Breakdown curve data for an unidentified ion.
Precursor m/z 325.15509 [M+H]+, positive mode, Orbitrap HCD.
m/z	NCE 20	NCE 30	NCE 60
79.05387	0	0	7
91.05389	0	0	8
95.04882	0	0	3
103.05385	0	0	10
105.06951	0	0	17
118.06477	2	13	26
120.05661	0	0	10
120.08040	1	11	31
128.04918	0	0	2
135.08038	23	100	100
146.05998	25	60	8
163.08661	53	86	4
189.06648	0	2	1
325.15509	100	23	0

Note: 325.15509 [C19H21N2O3+] is the top peak at low CE, replaced by 135.08038 [C9H11O+] once the energy is high.
Fragments: 163.08661 C9H11N2O+; 146.05998 C9H8NO+; 135.08038 C9H11O+; 120.08040 C8H10N+; 118.06477 C8H8N+; 105.06951 C8H9+; 103.05385 C8H7+
Formula: C19H20N2O3
Smiles: COc1cc(CC(=O)Nc2cccc3c2CCNC3=O)ccc1C
